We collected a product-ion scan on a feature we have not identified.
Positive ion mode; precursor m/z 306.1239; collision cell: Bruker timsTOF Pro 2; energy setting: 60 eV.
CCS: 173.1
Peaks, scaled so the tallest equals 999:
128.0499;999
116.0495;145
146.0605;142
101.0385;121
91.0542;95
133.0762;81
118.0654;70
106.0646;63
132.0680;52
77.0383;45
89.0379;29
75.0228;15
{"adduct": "[M+H]+", "formula": "C18H15N3O2", "smiles": "C(=O)(Nc1ccc2[nH]ccc2c1)C1CC(=O)Nc2ccccc21", "name": "N-(1H-indol-5-yl)-2-oxo-1,2,3,4-tetrahydroquinoline-4-carboxamide"}
